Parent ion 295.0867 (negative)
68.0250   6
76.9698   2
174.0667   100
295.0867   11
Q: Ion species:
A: [M-H]-
Q: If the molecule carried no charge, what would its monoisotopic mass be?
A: 296.0943
Q: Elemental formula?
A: C12H16N4O3S
Q: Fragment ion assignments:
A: 174.0667 C9H8N3O-, 68.0250 C2H2N3-
Q: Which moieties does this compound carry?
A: alcohol; sulfonamide; benzene ring
Q: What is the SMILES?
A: CS(=O)(=O)NCCn1cc(C(O)c2ccccc2)nn1
Q: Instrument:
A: Orbitrap ID-X
Q: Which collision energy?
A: NCE 20
